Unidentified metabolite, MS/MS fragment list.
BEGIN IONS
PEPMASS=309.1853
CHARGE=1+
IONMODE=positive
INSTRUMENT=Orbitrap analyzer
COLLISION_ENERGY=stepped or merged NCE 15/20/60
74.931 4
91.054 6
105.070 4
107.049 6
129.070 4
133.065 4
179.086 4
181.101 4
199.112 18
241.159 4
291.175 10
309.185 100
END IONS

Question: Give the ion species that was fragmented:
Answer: [M+H]+
Question: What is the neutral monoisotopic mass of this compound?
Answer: 308.1776
Question: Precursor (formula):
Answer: C21H25O2+
Question: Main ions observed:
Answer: 291.175 C21H23O+; 199.112 C14H15O+; 91.054 C7H7+
Question: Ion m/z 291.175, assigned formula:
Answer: C21H23O+
Question: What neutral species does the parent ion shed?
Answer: H2O (water) to 291.175
Question: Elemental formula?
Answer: C21H24O2
Question: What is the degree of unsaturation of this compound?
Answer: 10
Question: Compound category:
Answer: Estrane steroids
Question: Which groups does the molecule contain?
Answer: ketone; alcohol; alkyne; steroid-type tetracycle
Question: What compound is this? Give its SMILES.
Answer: C#CC1(O)CCC2C3CCC4=CC(=O)CCC4=C3C=CC21CC
Question: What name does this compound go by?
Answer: Gestrinone
